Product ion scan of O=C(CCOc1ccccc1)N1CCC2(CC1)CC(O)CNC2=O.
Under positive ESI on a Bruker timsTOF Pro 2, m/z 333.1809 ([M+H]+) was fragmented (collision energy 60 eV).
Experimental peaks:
- major (above 30% of base peak): 77.0389 [C6H5+] 79.0546 [C6H7+] 94.0656 [C6H8N+] 107.0495 [C7H7O+] 120.0812 [C8H10N+] 137.1080 [C8H13N2+] 168.1023 [C9H14NO2+] 183.1138 [C9H15N2O2+] 185.1293 [C9H17N2O2+]
- moderate (5-30%): 112.0764 [C6H10NO+] 122.0607 [C7H8NO+] 122.0971 [C8H12N+]
Collision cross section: 181.2
